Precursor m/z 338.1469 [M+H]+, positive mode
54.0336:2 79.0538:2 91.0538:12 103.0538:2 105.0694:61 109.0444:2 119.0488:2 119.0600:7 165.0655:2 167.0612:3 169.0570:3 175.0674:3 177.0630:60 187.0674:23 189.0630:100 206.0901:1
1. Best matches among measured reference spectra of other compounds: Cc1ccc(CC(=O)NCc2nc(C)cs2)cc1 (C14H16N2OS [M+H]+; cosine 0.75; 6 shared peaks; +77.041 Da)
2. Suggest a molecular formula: C17H18F3N3O
3. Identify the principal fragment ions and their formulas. 189.0630 C8H8F3N2+; 177.0630 C7H8F3N2+; 119.0600 C7H7N2+; 105.0694 C8H9+; 91.0538 C7H7+
4. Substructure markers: 91.0538 = benzyl/tropylium
5. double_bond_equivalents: 9
6. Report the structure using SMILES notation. Cc1cc(C(F)(F)F)nc(CCNC(=O)CCc2ccccc2)n1
7. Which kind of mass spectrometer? Orbitrap ID-X
8. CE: NCE 60
